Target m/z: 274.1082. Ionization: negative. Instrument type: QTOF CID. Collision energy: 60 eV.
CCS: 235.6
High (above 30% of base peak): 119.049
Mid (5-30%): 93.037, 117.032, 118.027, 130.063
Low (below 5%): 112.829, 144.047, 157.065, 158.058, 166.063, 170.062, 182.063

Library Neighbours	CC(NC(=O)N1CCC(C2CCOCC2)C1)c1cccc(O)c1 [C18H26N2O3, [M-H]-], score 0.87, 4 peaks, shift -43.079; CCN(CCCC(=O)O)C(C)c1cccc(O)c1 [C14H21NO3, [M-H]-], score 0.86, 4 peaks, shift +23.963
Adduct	[M-H]-
Candidate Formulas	C15H17NO4 (-1.0 ppm), C10H17F4NO3 (+3.7 ppm), C8H14FN7O3 (+4.6 ppm); 19 CHNOPSFCl formulas within 10 ppm
Formula	C15H17NO4
Fragments	130.063 C6H10O3-, 119.049 C8H7O-, 117.032 C8H5O-
Groups	carboxylic acid; tertiary amine; benzene ring; morpholine; furan
Smiles	O=C(O)CC1CN(Cc2coc3ccccc23)CCO1
